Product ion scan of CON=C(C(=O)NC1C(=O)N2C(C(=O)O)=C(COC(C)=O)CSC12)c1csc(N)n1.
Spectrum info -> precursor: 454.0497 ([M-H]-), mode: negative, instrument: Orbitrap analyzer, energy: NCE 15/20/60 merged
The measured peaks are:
59.0134; 16 C2H3O2-
123.9970; 11 C4H2N3S-
195.0339; 16
208.0053; 10
239.0235; 100
316.0500; 10
319.0193; 11
350.0378; 9
